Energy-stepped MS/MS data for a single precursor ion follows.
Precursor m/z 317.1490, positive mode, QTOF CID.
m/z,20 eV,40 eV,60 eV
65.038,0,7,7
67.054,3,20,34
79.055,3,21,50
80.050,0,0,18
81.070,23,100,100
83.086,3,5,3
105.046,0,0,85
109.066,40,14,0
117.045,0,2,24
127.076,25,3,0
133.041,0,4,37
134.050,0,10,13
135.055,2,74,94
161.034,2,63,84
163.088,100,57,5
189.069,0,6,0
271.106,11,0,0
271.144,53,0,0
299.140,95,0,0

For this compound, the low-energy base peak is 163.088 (C9H11N2O+) and the high-energy base peak is 81.070 (C6H9+).
Adduct: [M+H]+
Fragments: 299.140 C17H19N2O3+, 271.144 C16H19N2O2+, 163.088 C9H11N2O+, 161.034 C8H5N2O2+, 135.055 C7H7N2O+, 134.050 C7H6N2O+, 133.041 C7H5N2O+, 127.076 C7H11O2+
Formula: C17H20N2O4
Smiles: CCOc1ccc(C#N)cc1NC(=O)CC1(C(=O)O)CCCC1
Name: 1-{[(5-cyano-2-ethoxyphenyl)carbamoyl]methyl}cyclopentane-1-carboxylic acid
